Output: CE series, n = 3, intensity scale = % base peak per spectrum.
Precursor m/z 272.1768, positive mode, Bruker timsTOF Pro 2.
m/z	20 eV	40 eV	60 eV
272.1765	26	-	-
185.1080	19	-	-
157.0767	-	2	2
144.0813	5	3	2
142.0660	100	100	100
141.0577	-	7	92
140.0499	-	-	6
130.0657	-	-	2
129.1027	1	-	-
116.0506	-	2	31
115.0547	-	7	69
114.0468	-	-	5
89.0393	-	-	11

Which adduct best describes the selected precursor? [M+H]+. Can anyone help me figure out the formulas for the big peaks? 185.1080 C12H13N2+, 142.0660 C10H8N+, 141.0577 C10H7N+. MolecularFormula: C16H21N3O. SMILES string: CC(C)NC(=O)CN(C)Cc1ccc2ncccc2c1.
